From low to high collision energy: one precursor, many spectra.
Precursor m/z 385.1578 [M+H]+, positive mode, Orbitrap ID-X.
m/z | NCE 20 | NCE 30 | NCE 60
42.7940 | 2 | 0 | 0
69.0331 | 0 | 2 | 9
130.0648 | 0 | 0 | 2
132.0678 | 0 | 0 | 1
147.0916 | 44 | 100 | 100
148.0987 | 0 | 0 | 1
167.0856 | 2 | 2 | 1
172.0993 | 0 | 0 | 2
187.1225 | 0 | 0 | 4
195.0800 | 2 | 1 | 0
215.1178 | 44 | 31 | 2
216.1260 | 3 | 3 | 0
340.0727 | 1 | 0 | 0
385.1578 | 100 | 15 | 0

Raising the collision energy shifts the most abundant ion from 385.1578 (C21H25N2O3S+) to 147.0916 (C9H11N2+).
Question: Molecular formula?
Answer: C21H24N2O3S
Question: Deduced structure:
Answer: Cc1ccc(S(=O)(=O)Nc2ccc3c(c2)CCCN3C(=O)C2CC2)cc1C
